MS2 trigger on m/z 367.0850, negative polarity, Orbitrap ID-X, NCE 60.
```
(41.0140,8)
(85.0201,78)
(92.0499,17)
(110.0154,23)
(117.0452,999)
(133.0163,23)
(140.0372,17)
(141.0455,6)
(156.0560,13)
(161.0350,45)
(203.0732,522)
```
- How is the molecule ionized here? [M-H]-
- exact_mass_neutral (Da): 368.0921
- Formula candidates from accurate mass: C12H21ClN4O5S (+0.4 ppm), C18H13FN4O4 (+0.5 ppm), C14H20F3N2O2PS (-3.4 ppm), C8H20ClF2N6O4P (-4.7 ppm); 70 CHNOPSFCl formulas within 5 ppm
- What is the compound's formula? C18H13FN4O4
- Which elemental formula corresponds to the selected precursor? C18H12FN4O4-
- Anyone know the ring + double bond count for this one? 14
- SMILES: OC(=O)c1ccc(Nc2nc(Nc3cccc(C(=O)O)c3)ncc2F)cc1
